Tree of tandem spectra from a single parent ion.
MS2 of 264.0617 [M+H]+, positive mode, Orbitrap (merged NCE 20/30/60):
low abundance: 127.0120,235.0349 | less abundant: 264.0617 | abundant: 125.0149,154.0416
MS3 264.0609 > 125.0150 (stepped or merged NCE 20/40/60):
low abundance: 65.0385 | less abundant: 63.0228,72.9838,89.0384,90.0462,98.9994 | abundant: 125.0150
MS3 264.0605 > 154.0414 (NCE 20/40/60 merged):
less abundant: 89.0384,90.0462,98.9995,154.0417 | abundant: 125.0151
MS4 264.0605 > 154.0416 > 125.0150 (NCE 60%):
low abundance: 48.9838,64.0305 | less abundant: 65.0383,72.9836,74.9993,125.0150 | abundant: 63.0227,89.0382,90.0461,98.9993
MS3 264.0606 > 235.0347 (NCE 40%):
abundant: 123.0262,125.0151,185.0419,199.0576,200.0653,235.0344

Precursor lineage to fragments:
C14H15ClNS+ -(C7H9NS)-> C7H6Cl+
C14H15ClNS+ -(C6H6S)-> C8H9ClN+ -(CH3N)-> C7H6Cl+
C14H15ClNS+ -(CH3N)-> C13H12ClS+
FORMULA: C14H14ClNS
CLASS: Organoheterocyclic compounds > Thienopyridines
SMILES: Clc1ccccc1CN1CCc2sccc2C1
NAME: ticlopidine
